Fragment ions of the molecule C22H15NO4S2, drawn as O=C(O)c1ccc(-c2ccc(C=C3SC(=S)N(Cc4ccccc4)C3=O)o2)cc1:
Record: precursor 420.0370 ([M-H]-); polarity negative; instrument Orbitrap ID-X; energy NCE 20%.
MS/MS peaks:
strong (>30%): 376.0455 [C21H14NO2S2-]
medium (5-30%): 420.0356 [C22H14NO4S2-] 284.9912 [C14H7NO2S2-]
weak (<5%): 61.9879
